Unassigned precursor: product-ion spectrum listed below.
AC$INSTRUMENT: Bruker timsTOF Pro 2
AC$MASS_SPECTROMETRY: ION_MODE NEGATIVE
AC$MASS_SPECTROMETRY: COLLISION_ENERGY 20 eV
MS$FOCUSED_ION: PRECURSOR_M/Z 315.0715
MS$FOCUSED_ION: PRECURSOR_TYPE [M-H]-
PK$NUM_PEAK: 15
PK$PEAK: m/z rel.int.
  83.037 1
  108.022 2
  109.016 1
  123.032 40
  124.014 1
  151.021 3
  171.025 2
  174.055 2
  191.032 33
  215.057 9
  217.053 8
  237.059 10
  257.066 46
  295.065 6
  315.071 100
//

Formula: C12H11F3N4O3
Smiles: O(CC(=O)Nc1nnc[nH]1)c1ccccc1OCC(F)(F)F
